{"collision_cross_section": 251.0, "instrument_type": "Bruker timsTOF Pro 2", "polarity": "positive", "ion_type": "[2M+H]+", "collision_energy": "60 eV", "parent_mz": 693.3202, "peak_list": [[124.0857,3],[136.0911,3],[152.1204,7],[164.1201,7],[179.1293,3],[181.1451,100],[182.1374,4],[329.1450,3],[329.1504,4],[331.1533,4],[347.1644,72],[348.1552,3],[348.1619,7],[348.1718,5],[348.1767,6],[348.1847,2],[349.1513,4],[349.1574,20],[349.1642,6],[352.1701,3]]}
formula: C18H23ClN4O
fragments: 181.1451 C9H17N4+
name: 3-(3-chlorophenyl)-1-[3-(4-ethyl-4H-1,2,4-triazol-3-yl)piperidin-1-yl]propan-1-one
smiles: CCn1cnnc1C1CCCN(C(=O)CCc2cccc(Cl)c2)C1
